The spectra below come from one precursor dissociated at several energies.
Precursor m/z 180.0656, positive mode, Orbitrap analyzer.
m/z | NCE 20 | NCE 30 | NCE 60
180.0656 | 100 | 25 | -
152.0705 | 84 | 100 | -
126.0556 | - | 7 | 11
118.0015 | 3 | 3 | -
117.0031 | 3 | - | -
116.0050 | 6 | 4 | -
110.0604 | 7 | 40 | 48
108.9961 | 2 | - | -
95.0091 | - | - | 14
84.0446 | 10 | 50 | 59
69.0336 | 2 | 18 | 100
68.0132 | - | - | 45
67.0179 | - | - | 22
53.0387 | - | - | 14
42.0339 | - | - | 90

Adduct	[M+H-H2O]+
Fragments	152.0705 C8H10NO2+, 126.0556 C6H8NO2+, 110.0604 C6H8NO+, 84.0446 C4H6NO+
Formula	C9H11NO4
Class	Carboxylic acids and derivatives
Smiles	Cc1cc(O)cc(=O)n1C(C)C(=O)O
Name	2-(4-hydroxy-6-methyl-2-oxopyridin-1(2H)-yl)propanoic acid
